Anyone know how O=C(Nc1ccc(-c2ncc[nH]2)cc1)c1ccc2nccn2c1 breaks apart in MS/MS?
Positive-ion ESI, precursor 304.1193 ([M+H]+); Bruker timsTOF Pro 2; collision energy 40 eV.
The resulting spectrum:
117.046 74 C7H5N2+
118.054 29 C7H6N2+
119.061 63 C7H7N2+
120.045 11 C7H6NO+
132.069 14
145.041 91 C8H5N2O+
159.080 47
160.087 96 C9H10N3+
161.072 80
186.067 52 C10H8N3O+
304.119 100 C17H14N5O+
